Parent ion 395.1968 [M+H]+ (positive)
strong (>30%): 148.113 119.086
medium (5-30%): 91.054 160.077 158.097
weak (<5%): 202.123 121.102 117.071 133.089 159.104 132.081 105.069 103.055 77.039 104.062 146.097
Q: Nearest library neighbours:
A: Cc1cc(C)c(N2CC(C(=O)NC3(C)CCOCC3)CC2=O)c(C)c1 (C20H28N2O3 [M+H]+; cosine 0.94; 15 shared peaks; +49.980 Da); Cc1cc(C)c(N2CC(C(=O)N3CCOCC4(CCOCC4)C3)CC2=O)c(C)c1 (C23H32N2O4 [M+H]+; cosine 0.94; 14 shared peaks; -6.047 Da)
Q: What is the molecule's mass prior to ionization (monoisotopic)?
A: 394.1893
Q: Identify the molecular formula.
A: C23H26N2O4
Q: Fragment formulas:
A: 148.113 C10H14N+; 119.086 C9H11+; 91.054 C7H7+
Q: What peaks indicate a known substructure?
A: 91.054 = benzyl/tropylium
Q: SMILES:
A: Cc1cc(C)c(N2CC(C(=O)N3CCOc4cc(O)ccc4C3)CC2=O)c(C)c1
Q: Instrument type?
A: Bruker timsTOF Pro 2
Q: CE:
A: 60 eV
Q: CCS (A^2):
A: 193.2
